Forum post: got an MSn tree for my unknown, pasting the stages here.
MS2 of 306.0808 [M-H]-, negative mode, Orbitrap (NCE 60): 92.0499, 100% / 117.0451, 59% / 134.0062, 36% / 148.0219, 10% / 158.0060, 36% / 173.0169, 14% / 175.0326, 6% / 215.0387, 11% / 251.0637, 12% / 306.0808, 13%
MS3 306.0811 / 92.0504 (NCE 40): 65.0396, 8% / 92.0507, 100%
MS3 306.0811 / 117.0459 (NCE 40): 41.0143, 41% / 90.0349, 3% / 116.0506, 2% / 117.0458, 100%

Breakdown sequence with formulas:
C16H12N5S-, minus C10H6N4S gives C6H6N-
- What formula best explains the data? C16H13N5S
- Molecular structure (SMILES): Nc1[nH]nc(Nc2ccccc2)c1-c1nc2ccccc2s1
